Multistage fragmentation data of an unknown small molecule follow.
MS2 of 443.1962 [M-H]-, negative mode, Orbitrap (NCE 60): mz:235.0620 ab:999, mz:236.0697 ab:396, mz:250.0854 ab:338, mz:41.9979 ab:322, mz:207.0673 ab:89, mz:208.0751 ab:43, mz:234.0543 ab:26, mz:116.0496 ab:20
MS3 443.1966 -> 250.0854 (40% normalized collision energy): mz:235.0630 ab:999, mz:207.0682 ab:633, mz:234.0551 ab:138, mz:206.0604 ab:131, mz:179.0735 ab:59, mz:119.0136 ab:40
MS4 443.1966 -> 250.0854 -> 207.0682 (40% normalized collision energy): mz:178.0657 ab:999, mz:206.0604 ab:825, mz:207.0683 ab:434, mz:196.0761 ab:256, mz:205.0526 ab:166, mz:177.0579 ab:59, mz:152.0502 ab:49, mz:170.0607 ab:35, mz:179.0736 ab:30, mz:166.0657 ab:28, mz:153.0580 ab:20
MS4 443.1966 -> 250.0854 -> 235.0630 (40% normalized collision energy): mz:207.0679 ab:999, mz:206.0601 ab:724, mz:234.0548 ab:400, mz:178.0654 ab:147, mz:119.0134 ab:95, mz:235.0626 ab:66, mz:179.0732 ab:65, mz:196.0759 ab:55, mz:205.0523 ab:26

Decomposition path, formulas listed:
C27H27N2O4- -(C11H15NO2)-> C16H12NO2- -(C2H3O)-> C14H9NO-
C27H27N2O4- -(C11H15NO2)-> C16H12NO2- -(CH3)-> C15H9NO2-
Question: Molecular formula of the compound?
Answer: C27H28N2O4
Question: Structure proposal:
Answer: CCOc1ccc(C(CNC(=O)c2ccccc2OC)c2c[nH]c3ccccc23)cc1OC
